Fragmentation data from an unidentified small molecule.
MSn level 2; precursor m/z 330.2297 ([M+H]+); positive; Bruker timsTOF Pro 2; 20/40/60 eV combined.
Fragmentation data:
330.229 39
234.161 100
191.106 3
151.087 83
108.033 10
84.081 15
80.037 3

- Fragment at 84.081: C5H10N+
- Give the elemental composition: C18H27N5O
- What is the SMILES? Cc1cc(C)n(CC2CCCN2C(=O)c2cc(CC(C)C)n[nH]2)n1
- Assigned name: 3,5-dimethyl-1-({1-[3-(2-methylpropyl)-1H-pyrazole-5-carbonyl]pyrrolidin-2-yl}methyl)-1H-pyrazole
